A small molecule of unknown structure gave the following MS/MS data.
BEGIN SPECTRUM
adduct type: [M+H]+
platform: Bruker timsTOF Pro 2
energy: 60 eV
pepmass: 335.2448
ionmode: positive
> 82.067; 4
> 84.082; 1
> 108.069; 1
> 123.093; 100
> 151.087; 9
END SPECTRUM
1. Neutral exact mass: 334.2369
2. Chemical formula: C18H30N4O2
3. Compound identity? 1-[4-(2-methylmorpholin-4-yl)piperidin-1-yl]-2-(1,3,5-trimethyl-1H-pyrazol-4-yl)ethan-1-one
4. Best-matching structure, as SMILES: Cc1nn(C)c(C)c1CC(=O)N1CCC(N2CCOC(C)C2)CC1
